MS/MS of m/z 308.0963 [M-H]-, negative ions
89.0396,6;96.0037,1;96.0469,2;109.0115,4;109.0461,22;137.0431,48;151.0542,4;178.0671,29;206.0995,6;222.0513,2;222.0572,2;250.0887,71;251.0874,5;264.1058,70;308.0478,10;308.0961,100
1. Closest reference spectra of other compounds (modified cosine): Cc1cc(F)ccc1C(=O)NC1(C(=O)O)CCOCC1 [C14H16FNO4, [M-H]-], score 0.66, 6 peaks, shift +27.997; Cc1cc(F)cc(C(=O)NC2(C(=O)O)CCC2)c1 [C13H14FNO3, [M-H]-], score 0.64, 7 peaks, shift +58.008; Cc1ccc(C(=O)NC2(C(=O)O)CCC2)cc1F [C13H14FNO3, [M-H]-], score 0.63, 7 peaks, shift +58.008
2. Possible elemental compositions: C15H19NO4S (+0.3 ppm), C12H17F2NO6 (+3.8 ppm), C16H15N5S (-4.0 ppm), C16H20FNS2 (+4.7 ppm), C11H15N7O2S (+9.0 ppm); 41 CHNOPSFCl formulas within 10 ppm
3. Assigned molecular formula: C15H19NO4S
4. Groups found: carboxylic acid; amide; morpholine; thiophene
5. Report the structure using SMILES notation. O=C(O)CC1COCCN1C(=O)c1csc2c1CCCC2
6. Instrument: Bruker timsTOF Pro 2
7. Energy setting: 20/40/60 eV combined
8. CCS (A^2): 181.3
